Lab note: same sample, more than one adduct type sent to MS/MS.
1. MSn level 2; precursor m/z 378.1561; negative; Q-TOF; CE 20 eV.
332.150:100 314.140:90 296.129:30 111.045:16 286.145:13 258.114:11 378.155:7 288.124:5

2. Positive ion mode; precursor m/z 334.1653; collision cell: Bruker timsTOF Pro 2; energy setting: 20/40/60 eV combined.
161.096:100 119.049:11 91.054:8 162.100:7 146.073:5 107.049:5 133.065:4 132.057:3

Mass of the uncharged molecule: 333.1579 from 378.1561 as [M+HCOO]-; 333.1580 from 334.1653 as [M+H]+.
formula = C18H23NO5
fragments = from the [M+H]+ precursor, 161.096 C11H13O+; 146.073 C10H10O+; 119.049 C8H7O+; 107.049 C7H7O+; 91.054 C7H7+
smiles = CC1(C)CC(NC(=O)C2=CC(O)C(O)C(O)C2)c2ccccc2O1
